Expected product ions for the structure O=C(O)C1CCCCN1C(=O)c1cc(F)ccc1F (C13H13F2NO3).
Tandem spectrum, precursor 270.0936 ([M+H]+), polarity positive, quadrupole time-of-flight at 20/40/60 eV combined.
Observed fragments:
strong (>30%): 113.020 [C6H3F2+] 141.016 [C7H3F2O+] 224.089 [C12H12F2NO+]
weak (<5%): 84.081 [C5H10N+]
CCS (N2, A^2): 153.3
